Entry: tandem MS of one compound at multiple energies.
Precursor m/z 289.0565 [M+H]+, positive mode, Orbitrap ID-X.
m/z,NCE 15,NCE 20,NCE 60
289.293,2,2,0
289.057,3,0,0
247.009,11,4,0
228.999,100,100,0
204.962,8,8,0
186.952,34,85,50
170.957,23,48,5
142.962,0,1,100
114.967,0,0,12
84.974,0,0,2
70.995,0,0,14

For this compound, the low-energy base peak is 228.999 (C9H9O3S2+) and the high-energy base peak is 142.962 (C5H3OS2+).
- Annotated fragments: 247.009 C9H11O4S2+; 228.999 C9H9O3S2+; 186.952 C6H3O3S2+; 170.957 C6H3O2S2+; 142.962 C5H3OS2+; 114.967 C4H3S2+
- Determine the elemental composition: C12H16O4S2
- Candidate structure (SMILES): S1C=CSC1=C(C(=O)OC(C)C)C(=O)OC(C)C
- Compound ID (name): malotilate
